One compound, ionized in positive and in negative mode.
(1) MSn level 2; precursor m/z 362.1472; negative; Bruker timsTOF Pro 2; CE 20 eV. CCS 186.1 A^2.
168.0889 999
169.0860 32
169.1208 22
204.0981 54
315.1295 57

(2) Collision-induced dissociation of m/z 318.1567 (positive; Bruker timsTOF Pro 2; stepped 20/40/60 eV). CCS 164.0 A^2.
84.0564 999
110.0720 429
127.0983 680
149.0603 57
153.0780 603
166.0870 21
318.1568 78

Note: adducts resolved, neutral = 317.1490 from 362.1472 as [M+HCOO]-; 317.1494 from 318.1567 as [M+H]+.
1. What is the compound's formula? C15H19N5O3
2. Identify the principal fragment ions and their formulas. from the [M+HCOO]- precursor, 168.0889 C6H10N5O-
3. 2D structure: CC(NC(=O)NCCc1ccc2c(c1)OCO2)c1nncn1C
